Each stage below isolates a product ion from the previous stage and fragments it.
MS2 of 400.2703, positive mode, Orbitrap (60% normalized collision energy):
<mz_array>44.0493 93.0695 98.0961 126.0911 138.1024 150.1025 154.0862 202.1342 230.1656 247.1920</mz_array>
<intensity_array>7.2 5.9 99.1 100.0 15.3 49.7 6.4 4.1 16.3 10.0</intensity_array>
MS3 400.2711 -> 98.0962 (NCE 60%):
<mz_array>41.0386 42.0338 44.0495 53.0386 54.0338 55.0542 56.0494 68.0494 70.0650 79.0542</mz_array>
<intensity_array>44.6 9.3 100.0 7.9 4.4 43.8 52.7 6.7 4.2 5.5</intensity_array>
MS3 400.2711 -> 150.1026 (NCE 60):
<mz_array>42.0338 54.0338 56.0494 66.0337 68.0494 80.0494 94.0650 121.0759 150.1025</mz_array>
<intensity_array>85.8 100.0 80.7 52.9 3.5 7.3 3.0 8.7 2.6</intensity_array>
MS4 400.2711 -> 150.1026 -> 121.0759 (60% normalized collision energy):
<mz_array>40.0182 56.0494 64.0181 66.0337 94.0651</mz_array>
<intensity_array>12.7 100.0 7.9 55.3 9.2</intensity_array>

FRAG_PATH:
C22H34N5O2+ -(C16H22N4O2)-> C6H12N+
C22H34N5O2+ -(C14H22N2O2)-> C8H12N3+ -(CH3N)-> C7H9N2+
Q: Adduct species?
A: [M+H]+
Q: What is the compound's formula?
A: C22H33N5O2
Q: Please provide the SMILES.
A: CCc1nc(C)cc(N2CCC3(NC(=O)CN4CCCCCC4=O)CCCC23)n1
